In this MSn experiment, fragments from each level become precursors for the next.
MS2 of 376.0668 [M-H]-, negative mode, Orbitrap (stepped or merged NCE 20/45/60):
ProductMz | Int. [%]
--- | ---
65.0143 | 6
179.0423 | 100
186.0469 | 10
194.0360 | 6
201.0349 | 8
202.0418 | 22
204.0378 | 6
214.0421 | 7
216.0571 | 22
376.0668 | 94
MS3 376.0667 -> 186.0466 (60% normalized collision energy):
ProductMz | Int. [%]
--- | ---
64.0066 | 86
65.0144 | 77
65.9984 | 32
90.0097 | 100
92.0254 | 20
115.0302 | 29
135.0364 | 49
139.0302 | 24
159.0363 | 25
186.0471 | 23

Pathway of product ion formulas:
C18H13ClF2N3O2- -(C8H8ClFO2)-> C10H5FN3-
Determine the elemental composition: C18H14ClF2N3O2
Give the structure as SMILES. O=C(NCC(O)c1cccc(Cl)c1)c1cn[nH]c1-c1c(F)cccc1F
